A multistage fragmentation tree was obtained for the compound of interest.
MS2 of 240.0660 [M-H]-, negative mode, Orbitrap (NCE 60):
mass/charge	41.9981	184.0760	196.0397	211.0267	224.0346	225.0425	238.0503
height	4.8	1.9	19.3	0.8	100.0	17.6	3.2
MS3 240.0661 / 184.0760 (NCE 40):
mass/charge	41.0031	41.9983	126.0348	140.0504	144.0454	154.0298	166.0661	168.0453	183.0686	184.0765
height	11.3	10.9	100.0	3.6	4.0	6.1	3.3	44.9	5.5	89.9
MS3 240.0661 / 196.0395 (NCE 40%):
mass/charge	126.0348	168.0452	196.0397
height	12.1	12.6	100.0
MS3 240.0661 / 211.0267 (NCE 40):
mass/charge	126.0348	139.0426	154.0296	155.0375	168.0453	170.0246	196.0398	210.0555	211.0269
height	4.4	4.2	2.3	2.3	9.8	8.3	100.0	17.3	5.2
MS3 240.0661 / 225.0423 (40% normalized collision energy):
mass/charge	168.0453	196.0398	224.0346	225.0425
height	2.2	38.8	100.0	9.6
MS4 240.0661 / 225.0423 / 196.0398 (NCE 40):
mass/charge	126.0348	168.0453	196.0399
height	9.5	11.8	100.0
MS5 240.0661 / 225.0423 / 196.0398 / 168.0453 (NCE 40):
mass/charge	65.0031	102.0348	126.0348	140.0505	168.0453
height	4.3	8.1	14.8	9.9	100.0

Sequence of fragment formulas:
C14H10NO3-, minus C2O2 gives C12H10NO-
C14H10NO3-, minus C2H4O gives C12H6NO2-
C14H10NO3-, minus C2H5 gives C12H5NO3-
C14H10NO3-, minus CH3 gives C13H7NO3-, minus CHO gives C12H6NO2-, minus CO gives C11H6NO-
FORMULA: C14H11NO3
SMILES: CC1(C)C(=O)NC2=C1C(=O)C(=O)c1ccccc12
